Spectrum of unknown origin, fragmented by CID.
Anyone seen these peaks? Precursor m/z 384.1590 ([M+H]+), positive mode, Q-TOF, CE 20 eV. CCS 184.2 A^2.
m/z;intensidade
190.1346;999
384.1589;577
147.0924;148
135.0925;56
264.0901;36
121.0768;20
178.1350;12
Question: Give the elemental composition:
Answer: C20H22ClN5O
Question: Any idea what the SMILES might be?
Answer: Clc1ccc(-c2noc(CCN3CCCN(c4ccccn4)CC3)n2)cc1
Question: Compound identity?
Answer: 1-{2-[3-(4-chlorophenyl)-1,2,4-oxadiazol-5-yl]ethyl}-4-(pyridin-2-yl)-1,4-diazepane
